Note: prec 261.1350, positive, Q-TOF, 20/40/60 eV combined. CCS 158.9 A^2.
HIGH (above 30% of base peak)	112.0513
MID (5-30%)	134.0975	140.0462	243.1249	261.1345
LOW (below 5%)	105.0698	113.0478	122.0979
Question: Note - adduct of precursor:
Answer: [M+H]+
Question: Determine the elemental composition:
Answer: C13H16N4O2
Question: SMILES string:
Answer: Cc1ccc(NC(=O)Cn2ncn(C)c2=O)c(C)c1
